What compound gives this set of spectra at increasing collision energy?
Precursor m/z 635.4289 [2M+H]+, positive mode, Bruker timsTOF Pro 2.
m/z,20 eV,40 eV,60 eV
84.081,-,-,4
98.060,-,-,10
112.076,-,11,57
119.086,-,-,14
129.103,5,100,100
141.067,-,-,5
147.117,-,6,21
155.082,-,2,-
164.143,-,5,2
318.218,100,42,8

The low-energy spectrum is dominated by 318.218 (C18H28N3O2+), the high-energy spectrum by 129.103 (C6H13N2O+).
Predicted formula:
C18H27N3O2
Can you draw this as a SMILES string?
Cc1cc(C)cc(CC(C)NC(=O)NC2CCC(=O)N(C)C2)c1
